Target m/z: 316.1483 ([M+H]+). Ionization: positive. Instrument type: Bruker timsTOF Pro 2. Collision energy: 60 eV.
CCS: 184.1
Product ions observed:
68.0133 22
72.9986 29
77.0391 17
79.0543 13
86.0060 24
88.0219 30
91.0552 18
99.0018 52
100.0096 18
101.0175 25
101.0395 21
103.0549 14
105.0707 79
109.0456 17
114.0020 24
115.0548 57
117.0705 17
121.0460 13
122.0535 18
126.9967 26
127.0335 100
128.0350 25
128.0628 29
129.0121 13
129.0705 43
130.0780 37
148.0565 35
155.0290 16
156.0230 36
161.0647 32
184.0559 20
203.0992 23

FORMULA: C17H21N3OS
GROUPS: amide, aniline nitrogen, benzene ring, thiazole
SMILES: CCNc1ncc(C(=O)N2CC(Cc3ccccc3C)C2)s1
